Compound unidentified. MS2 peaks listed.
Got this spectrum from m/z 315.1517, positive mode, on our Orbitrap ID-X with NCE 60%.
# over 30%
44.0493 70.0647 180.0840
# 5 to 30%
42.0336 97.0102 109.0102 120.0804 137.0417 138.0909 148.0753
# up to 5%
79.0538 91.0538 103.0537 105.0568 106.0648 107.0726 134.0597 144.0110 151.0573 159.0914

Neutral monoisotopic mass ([M+H]+): 315.1517 - 1.0073 = 314.1444 Da
Filtering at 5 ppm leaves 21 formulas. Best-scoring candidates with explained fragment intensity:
C15H20F2N2O3 +0.7 ppm, 76%
C10H18N8O4 -2.2 ppm, 80%
C11H19FN8S +2.2 ppm, 92%
C18H22N2OS -2.7 ppm, 99%
C18H19FN2O2 +4.4 ppm, 76%
m/z 148.0753 cannot arise from C11H19FN8S, but from C18H22N2OS it is readily C9H10NO+.
Best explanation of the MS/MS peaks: C18H22N2OS (-2.7 ppm, RDBE 9).
Annotated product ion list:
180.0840 C10H14NS+, loss of C8H9NO
148.0753 C9H10NO+, loss of C9H13NS
137.0417 C8H9S+, loss of C10H14N2O
120.0804 C8H10N+, loss of C10H13NOS
109.0102 C6H5S+, loss of C12H18N2O
70.0647 C4H8N+, loss of C14H15NOS
44.0493 C2H6N+, loss of C16H17NOS
Parts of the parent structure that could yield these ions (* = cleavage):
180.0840 *CN1CCC(c2cccs2)CC1
148.0753 *CC(=O)Nc1ccccc1C
Solution: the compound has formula C18H22N2OS and SMILES Cc1ccccc1NC(=O)CN1CCC(c2cccs2)CC1.
